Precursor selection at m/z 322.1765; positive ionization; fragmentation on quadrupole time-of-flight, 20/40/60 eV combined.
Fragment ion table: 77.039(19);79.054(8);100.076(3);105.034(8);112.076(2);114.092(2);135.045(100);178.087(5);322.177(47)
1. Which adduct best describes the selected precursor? [M+H]+
2. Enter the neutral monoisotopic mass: 321.1689
3. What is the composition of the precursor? C16H24N3O4+
4. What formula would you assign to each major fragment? 178.087 C10H12NO2+, 135.045 C8H7O2+, 105.034 C7H5O+, 100.076 C5H10NO+, 79.054 C6H7+, 77.039 C6H5+
5. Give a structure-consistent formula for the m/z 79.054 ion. C6H7+
6. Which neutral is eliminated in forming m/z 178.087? C6H12N2O2
7. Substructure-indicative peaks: 100.076 = methylene-morpholinium, 77.039 = phenyl
8. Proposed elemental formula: C16H23N3O4
9. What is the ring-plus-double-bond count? 7
10. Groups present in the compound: amide, tertiary amine, benzene ring, morpholine
11. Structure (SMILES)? CN1CCOC(CN(CC(N)=O)Cc2cccc3c2OCO3)C1
12. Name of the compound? 2-{[(1,3-dioxaindan-4-yl)methyl][(4-methylmorpholin-2-yl)methyl]amino}acetamide
